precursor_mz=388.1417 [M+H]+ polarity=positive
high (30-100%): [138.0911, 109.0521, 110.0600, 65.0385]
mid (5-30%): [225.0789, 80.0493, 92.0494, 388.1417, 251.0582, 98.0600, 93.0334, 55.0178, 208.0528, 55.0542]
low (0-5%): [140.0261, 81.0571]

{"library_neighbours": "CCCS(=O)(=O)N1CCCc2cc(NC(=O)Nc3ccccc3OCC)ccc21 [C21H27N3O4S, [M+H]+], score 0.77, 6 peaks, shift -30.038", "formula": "C20H22ClN3O3", "fragments": "251.0582 C12H12ClN2O2+; 225.0789 C11H14ClN2O+; 138.0911 C8H12NO+; 110.0600 C6H8NO+; 98.0600 C5H8NO+; 92.0494 C6H6N+; 80.0493 C5H6N+; 65.0385 C5H5+", "smiles": "CCOc1ccccc1NC(=O)NCC1CC(=O)N(c2ccc(Cl)cc2)C1", "instrument": "Orbitrap ID-X, MSn scans merged into one pseudo-MS2", "collision_energy": "stepped or merged NCE 15/20/40/60"}
